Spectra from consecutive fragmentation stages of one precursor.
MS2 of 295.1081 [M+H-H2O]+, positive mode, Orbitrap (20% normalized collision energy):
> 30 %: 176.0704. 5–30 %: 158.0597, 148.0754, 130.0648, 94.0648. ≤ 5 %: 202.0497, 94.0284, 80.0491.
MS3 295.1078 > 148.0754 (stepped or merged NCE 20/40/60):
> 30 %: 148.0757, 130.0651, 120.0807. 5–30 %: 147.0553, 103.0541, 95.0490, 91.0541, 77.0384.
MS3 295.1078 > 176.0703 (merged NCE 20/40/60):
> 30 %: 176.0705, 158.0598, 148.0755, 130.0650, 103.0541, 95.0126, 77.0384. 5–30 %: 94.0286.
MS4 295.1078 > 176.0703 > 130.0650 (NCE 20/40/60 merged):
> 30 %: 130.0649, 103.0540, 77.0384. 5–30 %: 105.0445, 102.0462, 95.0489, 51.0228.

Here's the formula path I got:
C17H15N2O3+ -(C8H5NO2)-> C9H10NO+
C17H15N2O3+ -(C7H5NO)-> C10H10NO2+ -(CH2O2)-> C9H8N+
- Give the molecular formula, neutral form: C17H16N2O4
- Annotation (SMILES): O=C(NCC(O)c1ccc(-c2ccco2)o1)Nc1ccccc1
